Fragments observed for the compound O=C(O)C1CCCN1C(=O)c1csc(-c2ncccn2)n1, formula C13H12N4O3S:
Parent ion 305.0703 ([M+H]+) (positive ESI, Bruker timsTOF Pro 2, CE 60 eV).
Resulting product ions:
(190.011, 48);
(162.013, 100);
(135.002, 20);
(130.041, 6);
(123.002, 83);
(118.041, 12);
(107.991, 5);
(79.030, 30)
CCS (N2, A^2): 164.5
